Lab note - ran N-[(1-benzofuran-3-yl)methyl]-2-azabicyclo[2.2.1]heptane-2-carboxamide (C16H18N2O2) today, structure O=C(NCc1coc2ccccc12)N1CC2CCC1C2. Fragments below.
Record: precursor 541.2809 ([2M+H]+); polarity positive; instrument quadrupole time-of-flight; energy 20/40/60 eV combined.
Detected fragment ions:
79.054 <2> <C6H7+>
81.070 <4> <C6H9+>
124.076 <75> <C7H10NO+>
131.049 <9> <C9H7O+>
153.103 <22> <C8H13N2O+>
271.145 <100> <C16H19N2O2+>
